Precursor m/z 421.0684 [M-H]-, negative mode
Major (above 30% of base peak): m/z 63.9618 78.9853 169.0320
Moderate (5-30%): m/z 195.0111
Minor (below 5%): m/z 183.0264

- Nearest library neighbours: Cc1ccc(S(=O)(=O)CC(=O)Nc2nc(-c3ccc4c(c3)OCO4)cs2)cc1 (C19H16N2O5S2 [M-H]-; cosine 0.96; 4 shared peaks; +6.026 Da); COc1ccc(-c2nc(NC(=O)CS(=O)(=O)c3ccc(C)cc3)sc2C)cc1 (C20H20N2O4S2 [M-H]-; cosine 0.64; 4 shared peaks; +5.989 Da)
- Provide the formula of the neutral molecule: C22H18N2O3S2
- MS2 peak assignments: 78.9853 CH3O2S-; 63.9618 O2S-
- Calculate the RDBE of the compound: 15
- Tentative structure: Cc1ccc(S(=O)(=O)CC(=O)Nc2nc(-c3ccc4ccccc4c3)cs2)cc1
- Instrument: Orbitrap ID-X
- Collision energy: NCE 60
